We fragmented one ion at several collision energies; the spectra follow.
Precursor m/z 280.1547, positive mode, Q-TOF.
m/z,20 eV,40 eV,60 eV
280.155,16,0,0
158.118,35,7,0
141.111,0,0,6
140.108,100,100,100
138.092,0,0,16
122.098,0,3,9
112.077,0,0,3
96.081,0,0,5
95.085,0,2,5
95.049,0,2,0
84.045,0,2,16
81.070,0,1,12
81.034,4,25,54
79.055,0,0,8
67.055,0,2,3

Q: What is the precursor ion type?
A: [M+H]+
Q: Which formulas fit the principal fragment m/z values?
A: 158.118 C8H16NO2+; 140.108 C8H14NO+; 138.092 C8H12NO+; 84.045 C4H6NO+; 81.070 C6H9+; 81.034 C5H5O+
Q: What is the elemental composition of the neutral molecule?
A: C15H21NO4
Q: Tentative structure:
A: O=C(O)CCC1CCCCN1C(=O)CCc1ccco1
Q: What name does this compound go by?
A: 3-{1-[3-(furan-2-yl)propanoyl]piperidin-2-yl}propanoic acid
